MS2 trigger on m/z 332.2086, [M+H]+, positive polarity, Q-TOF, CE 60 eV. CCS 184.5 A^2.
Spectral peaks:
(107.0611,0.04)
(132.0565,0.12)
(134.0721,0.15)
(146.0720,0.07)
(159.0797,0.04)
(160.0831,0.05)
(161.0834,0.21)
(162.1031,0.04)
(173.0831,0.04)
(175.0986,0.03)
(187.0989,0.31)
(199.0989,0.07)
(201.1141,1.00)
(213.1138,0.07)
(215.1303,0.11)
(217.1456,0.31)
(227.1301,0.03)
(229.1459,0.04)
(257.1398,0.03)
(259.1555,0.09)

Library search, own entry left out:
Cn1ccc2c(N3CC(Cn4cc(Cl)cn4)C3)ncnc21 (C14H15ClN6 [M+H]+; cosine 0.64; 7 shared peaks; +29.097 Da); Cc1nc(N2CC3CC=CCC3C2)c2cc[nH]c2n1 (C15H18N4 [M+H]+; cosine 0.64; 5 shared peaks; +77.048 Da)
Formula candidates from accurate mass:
C17H25N5O2 (+1.5 ppm), C17H33NOS2 (+2.9 ppm), C14H29ClF3N3 (+3.4 ppm), C15H30N3O3P (-3.5 ppm), C15H24F3N5 (+8.9 ppm); 16 CHNOPSFCl formulas within 10 ppm
Which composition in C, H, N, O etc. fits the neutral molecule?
C17H25N5O2
Determine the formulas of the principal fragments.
217.1456 C12H17N4+; 215.1303 C12H15N4+; 201.1141 C11H13N4+; 187.0989 C10H11N4+; 161.0834 C8H9N4+
Ring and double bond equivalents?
8
Enter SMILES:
N(CC1CN(c2nccn3nc(C(C)(C)C)cc23)CCO1)C(C)=O
